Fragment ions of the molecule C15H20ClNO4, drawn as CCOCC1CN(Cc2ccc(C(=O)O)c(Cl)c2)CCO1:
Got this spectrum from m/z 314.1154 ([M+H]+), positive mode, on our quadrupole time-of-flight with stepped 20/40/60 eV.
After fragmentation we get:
77.039 13 C6H5+
105.034 7 C7H5O+
141.010 97 C7H6ClO+
169.005 75 C8H6ClO2+
242.058 10 C11H13ClNO3+
268.074 25 C13H15ClNO3+
314.116 100 C15H21ClNO4+
CCS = 179.0
